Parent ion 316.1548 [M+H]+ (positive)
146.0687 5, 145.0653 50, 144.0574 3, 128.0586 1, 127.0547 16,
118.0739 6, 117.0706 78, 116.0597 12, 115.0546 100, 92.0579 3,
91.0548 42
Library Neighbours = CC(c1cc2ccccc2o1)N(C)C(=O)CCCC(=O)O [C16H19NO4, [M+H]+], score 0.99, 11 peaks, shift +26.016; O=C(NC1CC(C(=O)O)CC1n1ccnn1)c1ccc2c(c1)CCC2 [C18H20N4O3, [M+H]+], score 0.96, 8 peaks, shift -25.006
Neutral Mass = 315.1471
Candidate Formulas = C18H21NO4 (+1.5 ppm), C16H23F2NOS (+2.2 ppm), C16H26FNS2 (-4.9 ppm), C12H23F2NO6 (-5.8 ppm), C9H20F3N7S (+7.1 ppm); 35 CHNOPSFCl formulas within 10 ppm
Formula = C18H21NO4
Fragments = 145.0653 C10H9O+, 127.0547 C10H7+, 117.0706 C9H9+, 115.0546 C9H7+, 91.0548 C7H7+
Smiles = CC(NC(=O)CC1(C(=O)O)CCCC1)c1cc2ccccc2o1
Instrument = Bruker timsTOF Pro 2
Collision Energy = 60 eV
Ccs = 175.9
